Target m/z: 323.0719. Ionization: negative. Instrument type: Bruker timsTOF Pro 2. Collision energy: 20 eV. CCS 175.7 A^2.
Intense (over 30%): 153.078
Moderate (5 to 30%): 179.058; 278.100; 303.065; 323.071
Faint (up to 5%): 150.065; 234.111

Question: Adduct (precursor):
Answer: [M-H]-
Question: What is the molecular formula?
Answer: C14H14ClFN4O2
Question: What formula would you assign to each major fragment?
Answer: 303.065 C14H12ClN4O2-, 179.058 C7H7N4O2-, 153.078 C6H9N4O-
Question: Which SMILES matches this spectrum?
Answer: O=C(Cc1c(F)cccc1Cl)NC1CCOC1c1ncn[nH]1
